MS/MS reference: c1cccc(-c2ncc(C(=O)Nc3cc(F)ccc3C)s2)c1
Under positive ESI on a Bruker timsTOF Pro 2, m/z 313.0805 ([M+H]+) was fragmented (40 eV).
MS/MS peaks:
>30%: 162.038 [C9H8NS+]. 5-30%: 160.022 [C9H6NS+] 164.035 313.080 [C17H14FN2OS+]. <5%: 104.050 [C7H6N+] 121.011.
